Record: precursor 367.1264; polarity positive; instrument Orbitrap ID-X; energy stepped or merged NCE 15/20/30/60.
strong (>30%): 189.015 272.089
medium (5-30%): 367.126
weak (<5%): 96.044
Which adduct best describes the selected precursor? [M+H]+
Formulas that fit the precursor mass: C18H17F3N2O3 (0.0 ppm), C13H23FN4O3S2 (-1.2 ppm), C15H24ClFN2O3S (+3.0 ppm), C10H24F2N4O4S2 (-4.3 ppm); 62 CHNOPSFCl formulas within 5 ppm
Elemental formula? C18H17F3N2O3
State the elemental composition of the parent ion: C18H18F3N2O3+
Q: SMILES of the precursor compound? O=C(c1ccc(OC(F)(F)F)cc1)N1CCCC(Oc2ccncc2)C1
